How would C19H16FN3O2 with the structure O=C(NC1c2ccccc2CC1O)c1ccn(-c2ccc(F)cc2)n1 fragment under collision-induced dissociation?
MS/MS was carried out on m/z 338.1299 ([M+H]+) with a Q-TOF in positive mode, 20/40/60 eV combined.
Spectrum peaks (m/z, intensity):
206.0728 31 C10H9FN3O+
189.0466 100 C10H6FN2O+
160.0451 3 C9H5FN2+
141.0454 2
134.0407 11
133.0657 46
115.0563 4
107.0298 2
105.0709 15
103.0553 2
91.0556 3
79.0544 4 C6H7+
77.0380 3 C6H5+
Ion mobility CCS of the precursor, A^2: 181.2
